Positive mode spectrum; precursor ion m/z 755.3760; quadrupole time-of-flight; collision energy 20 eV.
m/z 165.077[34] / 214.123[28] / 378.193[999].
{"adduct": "[2M+H]+", "formula": "C21H23N5O2", "smiles": "O=C(NCc1nnc2n1CCC2)N1CC(OCc2cccc3ccccc23)C1"}
